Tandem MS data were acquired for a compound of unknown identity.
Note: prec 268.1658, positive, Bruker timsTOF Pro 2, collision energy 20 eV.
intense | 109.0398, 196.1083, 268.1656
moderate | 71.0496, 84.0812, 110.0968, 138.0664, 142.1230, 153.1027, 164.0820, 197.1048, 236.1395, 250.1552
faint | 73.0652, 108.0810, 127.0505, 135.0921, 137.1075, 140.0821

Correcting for [M+H]+, the parent compound comes out at 268.1658 - 1.0073 = 267.1585 Da.
My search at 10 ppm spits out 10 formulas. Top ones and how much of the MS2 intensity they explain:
C13H21N3O3 +0.9 ppm, 100%
C10H22FN3O4 -3.4 ppm, 18%
C8H22ClN7O +4.1 ppm, 53%
C7H22N7O2P +4.7 ppm, 55%
C11H26NO4P -5.3 ppm, 18%
Fragment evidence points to C13H21N3O3; deviation +0.9 ppm, 5 rings plus double bonds.
Fragments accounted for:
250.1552 C13H20N3O2+, loss of water (H2O)
196.1083 C9H14N3O2+, loss of C4H8O
164.0820 C8H10N3O+, loss of C5H12O2
142.1230 C8H16NO+, loss of C5H6N2O2
138.0664 C6H8N3O+, loss of C7H14O2
110.0968 C7H12N+, loss of C6H10N2O3
109.0398 C5H5N2O+, loss of C8H17NO2
84.0812 C5H10N+, loss of C8H12N2O3
71.0496 C4H7O+, loss of C9H15N3O2
Cleaved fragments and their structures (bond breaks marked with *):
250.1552 *C(COC)CN(CC(*)(C)C)C(=O)c1cn(C)cn1
109.0398 *C(=O)c1cn(C)cn1
Hence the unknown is COCC1CN(C(=O)c2cn(C)cn2)CC(C)(C)O1, corresponding to C13H21N3O3.
